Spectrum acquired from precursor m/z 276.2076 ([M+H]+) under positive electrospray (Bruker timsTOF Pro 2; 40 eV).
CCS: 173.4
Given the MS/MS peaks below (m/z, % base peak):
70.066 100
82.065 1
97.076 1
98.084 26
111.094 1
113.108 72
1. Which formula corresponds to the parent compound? C16H25N3O
2. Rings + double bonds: 6
3. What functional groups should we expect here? amide, tertiary amine, benzene ring, piperazine
4. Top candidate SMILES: CC(C)c1cccc(NC(=O)CN2CCN(C)CC2)c1
5. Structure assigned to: 2-(4-methylpiperazin-1-yl)-N-[3-(propan-2-yl)phenyl]acetamide
